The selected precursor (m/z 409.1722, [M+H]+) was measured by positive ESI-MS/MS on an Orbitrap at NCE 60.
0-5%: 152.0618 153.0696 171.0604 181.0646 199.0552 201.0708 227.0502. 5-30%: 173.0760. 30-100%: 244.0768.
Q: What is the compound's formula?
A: C24H22F2N2O2
Q: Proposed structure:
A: Fc1cc(C(N)=O)ccc1Oc1ccc(CN2CCCC2c2cccc(F)c2)cc1
